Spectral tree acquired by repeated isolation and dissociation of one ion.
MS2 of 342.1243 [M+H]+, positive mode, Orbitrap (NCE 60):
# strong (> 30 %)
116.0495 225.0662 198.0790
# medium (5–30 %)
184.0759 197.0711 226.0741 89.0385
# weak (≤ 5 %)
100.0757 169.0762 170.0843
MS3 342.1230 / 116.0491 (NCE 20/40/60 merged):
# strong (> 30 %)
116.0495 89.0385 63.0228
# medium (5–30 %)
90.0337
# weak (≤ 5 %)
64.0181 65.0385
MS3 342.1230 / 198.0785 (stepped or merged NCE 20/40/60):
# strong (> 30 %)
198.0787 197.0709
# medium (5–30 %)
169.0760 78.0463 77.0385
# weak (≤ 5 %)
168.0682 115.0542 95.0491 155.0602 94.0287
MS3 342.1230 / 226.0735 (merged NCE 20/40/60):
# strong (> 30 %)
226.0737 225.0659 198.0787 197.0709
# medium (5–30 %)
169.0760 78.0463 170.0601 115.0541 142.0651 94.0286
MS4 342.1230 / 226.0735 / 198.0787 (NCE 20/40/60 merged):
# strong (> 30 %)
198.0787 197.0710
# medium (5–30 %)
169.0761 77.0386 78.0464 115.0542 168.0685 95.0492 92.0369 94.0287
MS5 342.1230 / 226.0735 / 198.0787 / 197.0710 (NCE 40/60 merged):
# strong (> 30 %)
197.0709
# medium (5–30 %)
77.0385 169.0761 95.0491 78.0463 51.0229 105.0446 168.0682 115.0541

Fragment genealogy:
C21H16N3O2+, minus C13H10N2O2 gives C8H6N+
C21H16N3O2+, minus C9H6NO gives C12H10N2O+
C21H16N3O2+, minus C8H6N gives C13H10N2O2+, minus CO gives C12H10N2O+, minus H gives C12H9N2O+
Question: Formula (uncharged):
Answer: C21H15N3O2
Question: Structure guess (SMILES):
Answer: Cc1ccc2c(c1)N(Cc1ccc(C#N)cc1)C(=O)c1cccnc1O2
Question: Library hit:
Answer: 4-{[8-methyl-5-oxopyrido[2,3-b][1,5]benzoxazepin-6(5H)-yl]methyl}benzonitrile
